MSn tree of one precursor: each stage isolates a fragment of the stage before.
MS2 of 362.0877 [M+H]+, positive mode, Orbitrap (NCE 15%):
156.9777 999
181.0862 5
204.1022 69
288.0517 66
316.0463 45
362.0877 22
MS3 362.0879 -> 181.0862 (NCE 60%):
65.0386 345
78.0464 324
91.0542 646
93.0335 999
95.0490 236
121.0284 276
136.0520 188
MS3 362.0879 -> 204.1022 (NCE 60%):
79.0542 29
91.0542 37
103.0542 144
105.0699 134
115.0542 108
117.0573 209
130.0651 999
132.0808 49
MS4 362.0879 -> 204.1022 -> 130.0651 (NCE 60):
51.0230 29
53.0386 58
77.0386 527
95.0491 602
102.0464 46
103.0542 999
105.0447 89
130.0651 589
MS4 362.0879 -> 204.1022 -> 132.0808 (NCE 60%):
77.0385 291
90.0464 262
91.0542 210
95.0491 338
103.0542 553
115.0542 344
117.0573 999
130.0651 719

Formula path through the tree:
C18H20NO3S2+ -(C6H6OS2)-> C12H14NO2+ -(C3H6O2)-> C9H8N+
C18H20NO3S2+ -(C6H6OS2)-> C12H14NO2+ -(C3H4O2)-> C9H10N+
From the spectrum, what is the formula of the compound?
C18H19NO3S2
Structure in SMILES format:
CCOC(=O)C1Cc2ccccc2CN1C(=O)c1ccc(SC)s1
